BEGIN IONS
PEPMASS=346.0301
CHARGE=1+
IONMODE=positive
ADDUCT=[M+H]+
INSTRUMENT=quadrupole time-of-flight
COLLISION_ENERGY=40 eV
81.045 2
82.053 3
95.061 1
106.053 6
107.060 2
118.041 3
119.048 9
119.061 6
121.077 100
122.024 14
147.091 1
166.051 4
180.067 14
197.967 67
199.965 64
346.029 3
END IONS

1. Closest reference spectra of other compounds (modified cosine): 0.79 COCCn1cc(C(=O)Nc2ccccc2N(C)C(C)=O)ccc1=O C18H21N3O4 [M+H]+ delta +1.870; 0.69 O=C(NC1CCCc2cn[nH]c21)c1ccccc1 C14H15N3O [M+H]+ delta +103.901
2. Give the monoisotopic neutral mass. 345.0225
3. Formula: C14H12BrN5O
4. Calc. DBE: 11
5. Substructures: pyridine, imidazole, aryl bromide
6. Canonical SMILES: Brc1cncc(-c2noc(C3CCCc4nccn43)n2)c1
